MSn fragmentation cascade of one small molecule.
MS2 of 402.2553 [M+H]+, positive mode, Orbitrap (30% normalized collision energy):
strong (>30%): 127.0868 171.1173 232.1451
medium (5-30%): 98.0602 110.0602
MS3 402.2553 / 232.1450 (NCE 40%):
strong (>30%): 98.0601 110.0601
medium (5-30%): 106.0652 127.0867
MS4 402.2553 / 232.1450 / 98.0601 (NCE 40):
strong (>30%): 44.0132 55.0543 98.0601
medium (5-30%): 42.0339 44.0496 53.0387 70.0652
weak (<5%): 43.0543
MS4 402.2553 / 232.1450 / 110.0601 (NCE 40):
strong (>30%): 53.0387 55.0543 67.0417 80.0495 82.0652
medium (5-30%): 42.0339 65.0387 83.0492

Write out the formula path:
C26H32N3O+, minus C13H14 gives C13H18N3O+, minus C8H10N2 gives C5H8NO+
C26H32N3O+, minus C13H14 gives C13H18N3O+, minus C7H10N2 gives C6H8NO+
Formula	C26H31N3O
Smiles	C12CCCc3cccc(c31)C(N1CCC3(CC1)C(=O)NCN3c1ccccc1)CC2
